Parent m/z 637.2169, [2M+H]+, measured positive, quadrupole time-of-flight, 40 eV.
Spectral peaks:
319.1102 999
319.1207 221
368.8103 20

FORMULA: C16H18N2O3S
PRECURSOR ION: C32H37N4O6S2+
